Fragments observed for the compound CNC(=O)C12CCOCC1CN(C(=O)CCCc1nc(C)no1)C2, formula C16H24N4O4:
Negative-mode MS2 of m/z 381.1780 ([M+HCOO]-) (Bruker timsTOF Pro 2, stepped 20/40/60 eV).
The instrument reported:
strong (>30%): 335.1723
medium (5-30%): 138.0924 150.0921 183.1138 225.1245 237.1239
weak (<5%): 97.0397
CCS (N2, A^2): 204.7
